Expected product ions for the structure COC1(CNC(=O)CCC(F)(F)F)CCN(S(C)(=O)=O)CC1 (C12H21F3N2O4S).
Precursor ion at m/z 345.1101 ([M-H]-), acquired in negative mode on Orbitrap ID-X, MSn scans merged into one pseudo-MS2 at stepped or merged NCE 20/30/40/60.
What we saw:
# INTENSE (>30%)
325.1037 [C12H19F2N2O4S-] 305.0975 [C12H18FN2O4S-] 78.9854 [CH3O2S-] 93.9965 [CH4NO2S-] 146.0608 79.0062 [C4HNO-]
# MODERATE (5-30%)
78.9732 [HNO2S-] 99.0123 118.0659 63.9621 [O2S-] 226.0539 [C10H12NO3S-] 221.1293 258.0803 [C11H16NO4S-] 119.0500 273.0713 [C11H14FN2O3S-] 345.1099 [C12H20F3N2O4S-] 285.0915 [C12H17N2O4S-] 225.0700 [C10H13N2O2S-] 50.0034 [C3N-] 100.0199 [C4H3FNO-]
